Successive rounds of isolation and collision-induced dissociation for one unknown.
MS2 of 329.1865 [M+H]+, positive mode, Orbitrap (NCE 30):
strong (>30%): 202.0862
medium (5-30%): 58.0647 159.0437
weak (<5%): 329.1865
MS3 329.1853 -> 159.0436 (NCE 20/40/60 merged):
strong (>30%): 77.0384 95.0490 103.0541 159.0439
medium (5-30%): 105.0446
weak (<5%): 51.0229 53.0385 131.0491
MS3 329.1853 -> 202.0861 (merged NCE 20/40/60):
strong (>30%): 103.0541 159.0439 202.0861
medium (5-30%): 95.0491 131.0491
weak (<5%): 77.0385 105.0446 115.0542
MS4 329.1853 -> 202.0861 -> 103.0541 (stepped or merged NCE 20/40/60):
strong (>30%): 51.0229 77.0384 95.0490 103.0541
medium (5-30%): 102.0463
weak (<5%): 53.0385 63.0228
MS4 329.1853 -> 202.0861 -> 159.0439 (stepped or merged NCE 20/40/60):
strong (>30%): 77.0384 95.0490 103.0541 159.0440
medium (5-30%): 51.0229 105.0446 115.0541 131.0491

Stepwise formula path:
C19H25N2O3+ -(C9H18N2O)-> C10H7O2+
C19H25N2O3+ -(C7H13NO)-> C12H12NO2+ -(C4H5NO2)-> C8H7+
C19H25N2O3+ -(C7H13NO)-> C12H12NO2+ -(C2H5N)-> C10H7O2+
formula	C19H24N2O3
smiles	CCN1CCC2(CC1)OCCN2C(=O)c1oc2ccccc2c1C
name	(8-ethyl-1-oxa-4,8-diazaspiro[4.5]dec-4-yl)(3-methyl-1-benzofuran-2-yl)methanone
